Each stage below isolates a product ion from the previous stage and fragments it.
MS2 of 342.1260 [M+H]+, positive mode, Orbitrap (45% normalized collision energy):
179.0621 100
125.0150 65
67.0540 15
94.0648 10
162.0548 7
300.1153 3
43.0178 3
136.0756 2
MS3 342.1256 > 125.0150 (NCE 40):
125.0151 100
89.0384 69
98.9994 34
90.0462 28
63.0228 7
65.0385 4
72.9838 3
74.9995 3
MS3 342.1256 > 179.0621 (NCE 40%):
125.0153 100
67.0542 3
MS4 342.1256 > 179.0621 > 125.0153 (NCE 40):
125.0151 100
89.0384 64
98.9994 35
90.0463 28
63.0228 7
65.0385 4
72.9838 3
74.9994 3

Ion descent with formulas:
C20H21ClNO2+ -(C13H15NO2)-> C7H6Cl+
C20H21ClNO2+ -(C9H9NO2)-> C11H12Cl+ -(C4H6)-> C7H6Cl+
{"formula": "C20H20ClNO2", "name": "N-(3-acetylphenyl)-1-(4-chlorophenyl)cyclopentanecarboxamide", "smiles": "CC(=O)c1cccc(NC(=O)C2(c3ccc(Cl)cc3)CCCC2)c1"}
